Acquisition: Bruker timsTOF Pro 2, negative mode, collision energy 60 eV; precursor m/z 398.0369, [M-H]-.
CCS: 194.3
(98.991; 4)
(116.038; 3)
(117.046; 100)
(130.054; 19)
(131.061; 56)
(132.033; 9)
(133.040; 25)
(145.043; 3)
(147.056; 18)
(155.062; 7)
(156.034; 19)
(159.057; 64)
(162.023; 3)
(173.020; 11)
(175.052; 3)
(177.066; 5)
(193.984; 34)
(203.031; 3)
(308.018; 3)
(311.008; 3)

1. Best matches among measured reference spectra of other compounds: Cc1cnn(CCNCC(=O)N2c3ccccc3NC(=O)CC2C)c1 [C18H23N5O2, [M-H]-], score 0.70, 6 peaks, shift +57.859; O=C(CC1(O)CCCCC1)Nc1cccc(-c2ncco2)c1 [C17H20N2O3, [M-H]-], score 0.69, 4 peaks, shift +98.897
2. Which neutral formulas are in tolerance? C17H7F6N3O2 (-0.2 ppm), C19H14ClN3O3S (-0.7 ppm), C16H8F2N7O2P (-0.8 ppm), C14H11F6N3O2S (-8.6 ppm), C12H8ClF2N9O3 (+8.8 ppm); 213 CHNOPSFCl formulas within 10 ppm
3. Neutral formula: C19H14ClN3O3S
4. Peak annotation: 193.984 C9H5ClNS-, 159.057 C9H7N2O-, 133.040 C7H5N2O-, 131.061 C8H7N2-, 117.046 C7H5N2-
5. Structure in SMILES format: O=C(Nc1ccccc1N1CCOC1=O)c1csc(-c2cccc(Cl)c2)n1
